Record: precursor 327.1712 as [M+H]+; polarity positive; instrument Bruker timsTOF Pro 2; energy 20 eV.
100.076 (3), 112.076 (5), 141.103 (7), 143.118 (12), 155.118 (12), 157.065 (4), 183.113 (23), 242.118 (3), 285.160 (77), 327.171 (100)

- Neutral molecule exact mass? 326.1630
- Formula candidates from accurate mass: C13H28Cl2N4O (-0.3 ppm), C11H24ClFN6O2 (+1.8 ppm), C19H22N2O3 (+2.7 ppm), C11H26N4O5S (+4.7 ppm), C15H28ClFO4 (-6.4 ppm); 40 CHNOPSFCl formulas within 10 ppm
- Which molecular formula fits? C19H22N2O3
- Which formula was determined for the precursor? C19H23N2O3+
- Write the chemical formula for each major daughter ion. 285.160 C17H21N2O2+; 183.113 C9H15N2O2+; 155.118 C8H15N2O+; 143.118 C7H15N2O+; 141.103 C7H13N2O+
- Annotated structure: CC(=O)N1CCCN(C(=O)COc2ccc3ccccc3c2)CC1
